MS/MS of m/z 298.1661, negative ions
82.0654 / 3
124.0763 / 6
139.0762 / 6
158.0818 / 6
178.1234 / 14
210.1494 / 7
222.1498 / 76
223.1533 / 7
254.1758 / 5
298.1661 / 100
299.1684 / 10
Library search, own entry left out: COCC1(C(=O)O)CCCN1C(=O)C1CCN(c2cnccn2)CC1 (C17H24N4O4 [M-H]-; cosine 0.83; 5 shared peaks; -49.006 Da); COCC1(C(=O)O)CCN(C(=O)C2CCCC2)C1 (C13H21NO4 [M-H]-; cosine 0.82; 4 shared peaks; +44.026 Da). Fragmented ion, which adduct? [M-H]-. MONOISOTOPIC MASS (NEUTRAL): 299.1733. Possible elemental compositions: C15H25NO5 (+0.3 ppm), C13H27F2NO2S (+1.1 ppm), C8H22FN7O4 (+5.5 ppm); 17 CHNOPSFCl formulas within 10 ppm. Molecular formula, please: C15H25NO5. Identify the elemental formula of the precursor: C15H24NO5-. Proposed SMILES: COCC1(C(=O)O)CCN(C(=O)CCC2CCC(C)O2)C1. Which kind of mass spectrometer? Bruker timsTOF Pro 2. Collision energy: 20/40/60 eV combined. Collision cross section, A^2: 186.9.
